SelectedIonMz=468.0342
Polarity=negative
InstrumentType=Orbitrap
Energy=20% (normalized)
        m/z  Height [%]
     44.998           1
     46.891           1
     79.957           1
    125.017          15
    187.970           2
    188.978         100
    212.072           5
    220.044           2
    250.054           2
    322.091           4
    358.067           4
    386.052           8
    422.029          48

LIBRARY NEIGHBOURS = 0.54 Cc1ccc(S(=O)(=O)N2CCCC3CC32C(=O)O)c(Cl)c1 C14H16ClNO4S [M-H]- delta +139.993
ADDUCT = [M+HCOO]-
NEUTRAL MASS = 423.0366
CANDIDATE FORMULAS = C12H13Cl2F2N9S (+0.1 ppm), C19H18ClNO4S2 (-1.4 ppm), C9H19Cl2F4N5OS2 (+3.7 ppm), C21H12ClFN3O2P (+4.8 ppm); 140 CHNOPSFCl formulas within 5 ppm
FORMULA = C19H18ClNO4S2
FRAGMENTS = 422.029 C19H17ClNO4S2-, 386.052 C19H16NO4S2-, 188.978 C7H6ClO2S-, 125.017 C7H6Cl-
NEUTRAL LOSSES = CH2O2 (formic acid from the adduct) to 422.029
GROUPS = amide, sulfone, benzene ring, furan, thiophene, aryl chloride
SMILES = O=C(NCCc1cccs1)c1ccc(CS(=O)(=O)Cc2ccccc2Cl)o1
